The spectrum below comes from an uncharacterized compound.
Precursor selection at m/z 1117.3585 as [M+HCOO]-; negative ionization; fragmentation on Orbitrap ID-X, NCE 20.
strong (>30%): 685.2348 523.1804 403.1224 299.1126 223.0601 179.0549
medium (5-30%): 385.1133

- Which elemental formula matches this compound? C48H64O27
- Structure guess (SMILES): CC=C1C(OC2OC(CO)C(O)C(O)C2O)OC=C(C(=O)OC)C1CC(=O)OCC1OC(OCCc2ccc(OC(=O)CC3C(C(=O)OC)=COC(OC4OC(CO)C(O)C(O)C4O)C3=CC)cc2)C(O)C(O)C1O
- Which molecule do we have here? GI-3
- Which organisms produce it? Ligustrum lucidum, Fraxinus excelsior, Fraxinus angustifolia
